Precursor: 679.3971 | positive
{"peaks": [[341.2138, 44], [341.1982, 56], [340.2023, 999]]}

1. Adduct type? [2M+H]+
2. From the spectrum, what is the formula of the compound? C20H25N3O2
3. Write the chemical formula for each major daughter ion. 340.2023 C20H26N3O2+
4. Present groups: amide, benzene ring, piperidine, pyrazole
5. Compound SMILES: Cc1cc(C2CCCN(C(=O)c3ccccc3OC3CCC3)C2)n[nH]1
6. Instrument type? Bruker timsTOF Pro 2
7. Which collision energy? 20 eV
